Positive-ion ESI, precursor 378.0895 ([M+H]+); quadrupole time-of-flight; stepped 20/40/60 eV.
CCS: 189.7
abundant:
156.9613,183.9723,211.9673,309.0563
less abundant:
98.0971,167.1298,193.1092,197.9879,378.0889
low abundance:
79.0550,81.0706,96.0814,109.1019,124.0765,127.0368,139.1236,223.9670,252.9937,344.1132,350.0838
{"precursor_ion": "C17H18Cl2N5O+", "formula": "C17H17Cl2N5O", "groups": "amide, benzene ring, indole, piperidine, aryl chloride", "smiles": "O=C(c1cc2c(Cl)c(Cl)ccc2[nH]1)N1CCCC(Cn2ccnn2)C1"}
